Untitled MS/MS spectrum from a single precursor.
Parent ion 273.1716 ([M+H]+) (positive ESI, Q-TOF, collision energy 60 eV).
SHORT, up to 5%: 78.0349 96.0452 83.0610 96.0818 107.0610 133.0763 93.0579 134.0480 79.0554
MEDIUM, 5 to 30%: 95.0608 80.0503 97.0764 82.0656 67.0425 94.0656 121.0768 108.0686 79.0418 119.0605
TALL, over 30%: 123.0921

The [M+H]+ assignment implies a neutral mass of 273.1716 - 1.0073 = 272.1643 Da.
Of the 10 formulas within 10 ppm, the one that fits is C15H20N4O (+2.2 ppm, RDBE 8).
Can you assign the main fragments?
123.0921 C7H11N2+, loss of C8H10N2O
121.0768 C7H9N2+, loss of C8H12N2O
97.0764 C5H9N2+, loss of C10H12N2O
95.0608 C5H7N2+, loss of C10H14N2O
94.0656 C6H8N+, loss of C9H13N3O
82.0656 C5H8N+, loss of C10H13N3O
80.0503 C5H6N+, loss of C10H15N3O
Each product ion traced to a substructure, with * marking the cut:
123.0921 *C(C)n1nc(C)cc1C
121.0768 *N(CC)c1ccncc1
97.0764 *n1nc(C)cc1C
95.0608 *n1nc(C)cc1C
Formula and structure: C15H20N4O; CCN(C(=O)C(C)n1nc(C)cc1C)c1ccncc1
Note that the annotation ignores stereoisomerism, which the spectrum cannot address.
